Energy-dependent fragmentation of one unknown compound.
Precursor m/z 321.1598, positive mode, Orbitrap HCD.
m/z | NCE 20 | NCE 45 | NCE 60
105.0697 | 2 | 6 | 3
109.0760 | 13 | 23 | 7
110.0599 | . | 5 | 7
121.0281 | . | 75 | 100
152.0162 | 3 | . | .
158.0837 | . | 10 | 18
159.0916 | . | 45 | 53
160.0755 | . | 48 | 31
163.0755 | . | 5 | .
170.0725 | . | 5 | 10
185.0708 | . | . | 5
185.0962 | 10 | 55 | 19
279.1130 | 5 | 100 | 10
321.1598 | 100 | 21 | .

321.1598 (C20H21N2O2+) dominates at low energy and 121.0281 (C7H5O2+) at high energy.
{"adduct": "[M+H]+", "fragments": "279.1130 C17H15N2O2+, 160.0755 C10H10NO+, 159.0916 C10H11N2+, 158.0837 C10H10N2+, 121.0281 C7H5O2+", "formula": "C20H20N2O2", "smiles": "Cc1ccc2c(NC(=O)c3ccc(OC(C)C)cc3)cccc2n1"}
